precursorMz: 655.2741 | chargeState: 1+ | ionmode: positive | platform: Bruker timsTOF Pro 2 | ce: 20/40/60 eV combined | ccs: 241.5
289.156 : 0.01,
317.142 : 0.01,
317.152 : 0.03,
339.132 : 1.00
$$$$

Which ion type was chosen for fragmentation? [2M+Na]+. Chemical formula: C17H20N2O4.
